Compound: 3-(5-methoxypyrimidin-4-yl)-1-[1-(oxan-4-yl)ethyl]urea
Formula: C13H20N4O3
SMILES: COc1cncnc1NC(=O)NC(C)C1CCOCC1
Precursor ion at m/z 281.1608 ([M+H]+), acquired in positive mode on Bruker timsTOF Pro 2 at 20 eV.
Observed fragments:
{126.0670, 100} {281.1612, 15} {152.0462, 14} {130.1232, 7} {169.0729, 5} {113.0969, 4} {111.0433, 4}
